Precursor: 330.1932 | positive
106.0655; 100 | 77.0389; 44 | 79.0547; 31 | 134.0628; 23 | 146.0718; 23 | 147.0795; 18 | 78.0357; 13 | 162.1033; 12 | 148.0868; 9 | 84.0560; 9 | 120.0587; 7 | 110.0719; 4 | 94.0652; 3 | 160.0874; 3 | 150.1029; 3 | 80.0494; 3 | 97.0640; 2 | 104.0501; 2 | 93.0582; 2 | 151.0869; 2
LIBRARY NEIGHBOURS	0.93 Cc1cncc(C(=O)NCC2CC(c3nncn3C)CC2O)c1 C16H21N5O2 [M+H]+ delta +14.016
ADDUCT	[M+H]+
FORMULA	C17H23N5O2
FRAGMENTS	146.0718 C8H8N3+, 134.0628 C8H8NO+, 106.0655 C7H8N+, 79.0547 C6H7+, 77.0389 C6H5+
RDBE	9
SMILES	CCc1cncc(C(=O)NCC2CC(c3nncn3C)CC2O)c1
INSTRUMENT	Bruker timsTOF Pro 2
COLLISION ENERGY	60 eV
CCS	184.5
